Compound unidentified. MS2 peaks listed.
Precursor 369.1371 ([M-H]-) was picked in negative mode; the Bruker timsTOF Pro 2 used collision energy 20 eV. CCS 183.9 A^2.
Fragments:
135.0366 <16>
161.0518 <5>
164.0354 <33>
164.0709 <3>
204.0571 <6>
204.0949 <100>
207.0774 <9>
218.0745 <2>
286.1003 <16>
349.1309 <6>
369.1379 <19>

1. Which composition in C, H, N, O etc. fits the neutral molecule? C19H19FN4O3
2. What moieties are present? amide; aniline nitrogen; nitrile; benzene ring; piperazine; furan; aryl fluoride
3. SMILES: Cc1occc1C(=O)NCC(=O)N1CCN(c2cccc(F)c2C#N)CC1
